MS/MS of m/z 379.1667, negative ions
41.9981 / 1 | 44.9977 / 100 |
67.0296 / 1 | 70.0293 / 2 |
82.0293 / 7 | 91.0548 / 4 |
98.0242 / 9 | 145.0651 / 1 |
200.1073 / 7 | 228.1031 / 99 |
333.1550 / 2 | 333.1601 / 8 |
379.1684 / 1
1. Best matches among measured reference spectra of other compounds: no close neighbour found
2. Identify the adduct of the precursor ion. [M+HCOO]-
3. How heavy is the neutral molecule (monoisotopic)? 334.1681
4. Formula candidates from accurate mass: C14H27F4O2P (+0.1 ppm), C21H22N2O2 (+1.1 ppm), C8H21F3N8O3 (-1.1 ppm), C16H25F3N2S (-1.7 ppm), C10H25ClF2N6O2 (-3.2 ppm); 20 CHNOPSFCl formulas within 5 ppm
5. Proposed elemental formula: C21H22N2O2
6. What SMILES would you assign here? O=C(NCC1CC1c1ccccc1)C1CC(=O)N(c2ccccc2)C1
7. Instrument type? Orbitrap ID-X
8. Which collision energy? NCE 15/20/60 merged
